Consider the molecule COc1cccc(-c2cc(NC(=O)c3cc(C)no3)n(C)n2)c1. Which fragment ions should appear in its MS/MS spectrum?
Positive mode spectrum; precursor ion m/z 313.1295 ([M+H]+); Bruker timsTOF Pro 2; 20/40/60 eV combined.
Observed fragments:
> 30 %: 230.0929 313.1302
5–30 %: 82.0292 [C4H4NO+] 83.0244 [C3H3N2O+] 187.0773 188.0875 189.0933 199.0750 204.1136 214.0972 [C12H12N3O+] 215.0696 216.1138 257.1398
≤ 5 %: 146.0658 172.0509 205.0973
